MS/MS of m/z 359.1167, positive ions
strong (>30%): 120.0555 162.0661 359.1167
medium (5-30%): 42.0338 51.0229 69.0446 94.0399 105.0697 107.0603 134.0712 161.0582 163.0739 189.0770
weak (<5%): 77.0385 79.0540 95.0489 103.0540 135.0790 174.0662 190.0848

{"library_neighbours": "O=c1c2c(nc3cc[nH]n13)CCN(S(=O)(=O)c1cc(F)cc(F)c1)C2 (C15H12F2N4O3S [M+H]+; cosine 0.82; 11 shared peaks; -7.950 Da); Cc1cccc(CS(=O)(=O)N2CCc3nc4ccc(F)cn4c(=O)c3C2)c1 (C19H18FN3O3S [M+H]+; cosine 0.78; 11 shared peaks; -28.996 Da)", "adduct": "[M+H]+", "formula": "C17H18N4O3S", "smiles": "CCc1ccccc1S(=O)(=O)N1CCc2nc3cc[nH]n3c(=O)c2C1", "name": "7-[(2-ethylphenyl)sulfonyl]-5,6,7,8-tetrahydropyrazolo[1,5-a]pyrido[4,3-d]pyrimidin-9(1H)-one", "instrument": "Orbitrap ID-X, MSn scans merged into one pseudo-MS2", "collision_energy": "stepped or merged NCE 20/40/45/60"}
